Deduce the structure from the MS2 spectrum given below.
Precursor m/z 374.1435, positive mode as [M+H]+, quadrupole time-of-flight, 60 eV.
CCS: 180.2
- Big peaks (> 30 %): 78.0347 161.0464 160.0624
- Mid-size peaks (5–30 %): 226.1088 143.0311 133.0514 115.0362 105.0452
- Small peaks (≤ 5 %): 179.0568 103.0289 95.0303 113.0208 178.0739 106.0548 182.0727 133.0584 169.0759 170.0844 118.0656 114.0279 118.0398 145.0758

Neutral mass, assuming [M+H]+: 374.1435 - 1.0073 = 373.1362 Da.
Of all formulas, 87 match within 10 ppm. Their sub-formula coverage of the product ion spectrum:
C16H22F2N3O3P -1.2 ppm, 100%
C17H22ClF2N3O2 -1.7 ppm, 100%
C19H21FN3O2P +1.8 ppm, 98%
C18H17F2N5O2 +3.2 ppm, 100%
C11H20N9O4P -3.7 ppm, 99%
Explained-intensity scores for C18H17F2N5O2 and C16H22F2N3O3P are indistinguishable; the molecular formula is C18H17F2N5O2 (+3.2 ppm, RDBE 12).
MS2 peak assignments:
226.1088 C12H12N5+, loss of C6H6F2O2
143.0311 C7H5F2O+, loss of C11H13N5O
133.0514 C6H5N4+, loss of C12H13F2NO2
115.0362 C6H5F2+, loss of C12H13N5O2
Our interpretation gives N-[(1S,2R)-2-(3,5-difluorophenoxy)cyclopentyl]-3-methyl-3H-[1,2,3]triazolo[4,5-b]pyridine-7-carboxamide (C18H17F2N5O2): Cn1nnc2c(C(=O)NC3CCCC3Oc3cc(F)cc(F)c3)ccnc21
